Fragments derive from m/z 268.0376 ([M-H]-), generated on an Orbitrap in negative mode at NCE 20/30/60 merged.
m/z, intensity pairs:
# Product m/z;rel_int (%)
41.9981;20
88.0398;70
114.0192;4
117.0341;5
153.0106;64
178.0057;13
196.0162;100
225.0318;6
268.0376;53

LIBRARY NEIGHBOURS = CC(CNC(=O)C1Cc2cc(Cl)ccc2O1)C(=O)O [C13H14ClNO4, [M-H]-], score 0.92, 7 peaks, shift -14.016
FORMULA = C12H12ClNO4
DIAGNOSTIC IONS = 41.9981 = cyanate
SMILES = O=C(O)CCNC(=O)C1Cc2cc(Cl)ccc2O1
